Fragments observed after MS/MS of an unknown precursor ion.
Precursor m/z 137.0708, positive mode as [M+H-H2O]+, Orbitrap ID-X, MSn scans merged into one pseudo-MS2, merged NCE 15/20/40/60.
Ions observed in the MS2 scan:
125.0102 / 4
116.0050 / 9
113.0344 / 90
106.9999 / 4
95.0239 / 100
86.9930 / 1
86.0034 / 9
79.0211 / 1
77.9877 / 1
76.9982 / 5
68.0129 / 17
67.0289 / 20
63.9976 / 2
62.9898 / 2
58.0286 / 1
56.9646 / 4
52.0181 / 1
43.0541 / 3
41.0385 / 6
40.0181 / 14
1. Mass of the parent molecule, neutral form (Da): 154.0742
2. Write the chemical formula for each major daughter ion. 95.0239 C4H3N2O+; 67.0289 C3H3N2+; 41.0385 C3H5+
3. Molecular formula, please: C7H10N2O2
4. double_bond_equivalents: 4
5. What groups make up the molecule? carboxylic acid, imidazole
6. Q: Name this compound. 1-isopropyl-1H-imidazole-4-carboxylic acid
7. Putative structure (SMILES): CC(C)n1cnc(C(=O)O)c1
